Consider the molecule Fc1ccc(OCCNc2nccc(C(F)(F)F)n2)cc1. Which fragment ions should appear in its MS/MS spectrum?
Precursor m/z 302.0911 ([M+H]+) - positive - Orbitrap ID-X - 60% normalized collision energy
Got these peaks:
129.025 (13), 150.046 (14), 163.047 (24), 169.044 (63), 170.052 (46), 190.058 (100)
